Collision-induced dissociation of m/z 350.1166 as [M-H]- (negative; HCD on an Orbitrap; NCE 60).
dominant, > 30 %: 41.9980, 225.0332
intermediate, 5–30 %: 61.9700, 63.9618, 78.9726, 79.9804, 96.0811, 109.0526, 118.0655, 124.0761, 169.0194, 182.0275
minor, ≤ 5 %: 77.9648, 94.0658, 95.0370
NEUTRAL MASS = 351.1253
CANDIDATE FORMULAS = C18H22ClNO4 (+0.4 ppm), C15H23ClFNO5 (-2.9 ppm), C16H21N3O4S (-4.0 ppm), C13H22ClF4NO3 (+4.1 ppm); 38 CHNOPSFCl formulas within 5 ppm
FORMULA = C16H21N3O4S
FRAGMENTS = 225.0332 C9H9N2O3S-, 79.9804 H2NO2S-, 41.9980 CNO-
DIAGNOSTIC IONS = 41.9980 = cyanate
CLASS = Benzenesulfonamides
SMILES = CCC1=C(C)CN(C(=O)NCCc2ccc(S(N)(=O)=O)cc2)C1=O
